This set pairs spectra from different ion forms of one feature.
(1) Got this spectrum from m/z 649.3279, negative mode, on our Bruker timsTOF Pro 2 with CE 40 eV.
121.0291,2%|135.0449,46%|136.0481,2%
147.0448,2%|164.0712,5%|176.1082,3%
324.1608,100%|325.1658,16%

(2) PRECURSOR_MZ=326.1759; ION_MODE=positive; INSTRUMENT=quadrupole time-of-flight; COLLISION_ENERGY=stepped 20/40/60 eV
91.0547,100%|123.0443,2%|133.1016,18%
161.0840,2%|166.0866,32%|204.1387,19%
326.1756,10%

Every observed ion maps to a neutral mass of 325.1676 from 649.3279 as [2M-H]-, 325.1686 from 326.1759 as [M+H]+.
Candidate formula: C20H23NO3
Exercise: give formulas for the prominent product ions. from the [M+H]+ precursor, 204.1387 C13H18NO+; 166.0866 C9H12NO2+; 133.1016 C10H13+; 91.0547 C7H7+
Any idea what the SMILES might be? c12cc(O)ccc1OCCN(C(=O)C(CCC)c1ccccc1)C2
